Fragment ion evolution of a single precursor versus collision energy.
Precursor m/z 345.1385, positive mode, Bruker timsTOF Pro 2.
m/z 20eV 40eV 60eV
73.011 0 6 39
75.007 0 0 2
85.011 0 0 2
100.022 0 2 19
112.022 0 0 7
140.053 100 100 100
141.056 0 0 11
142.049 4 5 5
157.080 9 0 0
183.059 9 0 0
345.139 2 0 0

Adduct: [M+H]+
Fragments: 140.053 C7H10NS+, 100.022 C4H6NS+
Formula: C17H20N4O2S
Smiles: Cc1cnc(C(C)(C)NC(=O)NCCOc2ccc(C#N)cc2)s1
Name: 1-[2-(4-cyanophenoxy)ethyl]-3-[2-(5-methyl-1,3-thiazol-2-yl)propan-2-yl]urea
